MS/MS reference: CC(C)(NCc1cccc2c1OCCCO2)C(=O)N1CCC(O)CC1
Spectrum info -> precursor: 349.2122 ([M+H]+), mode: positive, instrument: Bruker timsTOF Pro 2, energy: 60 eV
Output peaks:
77.0390(18) C6H5+, 79.0547(12) C6H7+, 91.0546(9) C7H7+, 93.0336(2) C6H5O+, 95.0504(2) C6H7O+, 105.0341(9) C7H5O+, 105.0709(2) C8H9+, 107.0495(16) C7H7O+, 107.0864(3) C8H11+, 115.0547(7) C9H7+, 117.0705(13) C9H9+, 122.0369(4) C7H6O2+, 123.0448(12) C7H7O2+, 135.0447(100) C8H7O2+, 135.0816(3) C9H11O+, 145.0653(3) C10H9O+, 163.0762(60) C10H11O2+
CCS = 187.5
